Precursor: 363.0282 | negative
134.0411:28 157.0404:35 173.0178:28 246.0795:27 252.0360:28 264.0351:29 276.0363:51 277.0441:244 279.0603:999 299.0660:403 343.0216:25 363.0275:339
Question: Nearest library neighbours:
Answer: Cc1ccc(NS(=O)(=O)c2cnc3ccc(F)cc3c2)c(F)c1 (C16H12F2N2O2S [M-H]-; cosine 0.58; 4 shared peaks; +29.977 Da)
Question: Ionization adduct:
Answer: [M-H]-
Question: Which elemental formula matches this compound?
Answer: C16H13FN2O3S2
Question: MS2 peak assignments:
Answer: 299.0660 C16H12FN2OS-, 277.0441 C16H9N2OS-
Question: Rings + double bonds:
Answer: 11
Question: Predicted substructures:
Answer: sulfone; benzene ring; thiophene; pyrimidine; aryl fluoride
Question: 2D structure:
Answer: O=c1[nH]c(Cc2ccccc2F)nc2sc3c(c12)CCS(=O)(=O)C3
Question: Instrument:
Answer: Bruker timsTOF Pro 2
Question: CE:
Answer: 20/40/60 eV combined
Question: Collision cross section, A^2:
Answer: 251.4
